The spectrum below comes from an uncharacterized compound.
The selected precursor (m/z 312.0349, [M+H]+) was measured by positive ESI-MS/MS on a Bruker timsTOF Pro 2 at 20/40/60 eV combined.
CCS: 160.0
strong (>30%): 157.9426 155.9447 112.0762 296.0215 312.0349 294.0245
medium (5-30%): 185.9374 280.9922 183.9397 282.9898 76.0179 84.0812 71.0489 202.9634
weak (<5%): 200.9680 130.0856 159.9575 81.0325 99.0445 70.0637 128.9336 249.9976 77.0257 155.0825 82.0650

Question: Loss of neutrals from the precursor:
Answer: H2O (water) to 294.0245; CH5N (methylamine) to 280.9922
Question: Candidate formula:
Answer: C12H14BrN3O2
Question: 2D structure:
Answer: N1(C)CC(NC(=O)c2ncccc2Br)CCC1=O
Question: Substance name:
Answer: 3-bromo-N-(1-methyl-6-oxopiperidin-3-yl)pyridine-2-carboxamide
